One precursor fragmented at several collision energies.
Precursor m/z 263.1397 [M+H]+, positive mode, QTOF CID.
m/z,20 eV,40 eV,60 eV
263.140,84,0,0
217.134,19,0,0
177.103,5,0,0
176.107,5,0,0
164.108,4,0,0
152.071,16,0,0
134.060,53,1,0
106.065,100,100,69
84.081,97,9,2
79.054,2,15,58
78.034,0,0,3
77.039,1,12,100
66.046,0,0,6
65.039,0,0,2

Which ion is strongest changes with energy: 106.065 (C7H8N+) at the low end, 77.039 (C6H5+) at the high end.
{"fragments": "217.134 C13H17N2O+, 134.060 C8H8NO+, 106.065 C7H8N+, 84.081 C5H10N+, 77.039 C6H5+", "formula": "C14H18N2O3", "name": "2-[N-cyclopropyl-1-(4-ethylpyridin-2-yl)formamido]propanoic acid", "smiles": "CCc1ccnc(C(=O)N(C2CC2)C(C)C(=O)O)c1"}
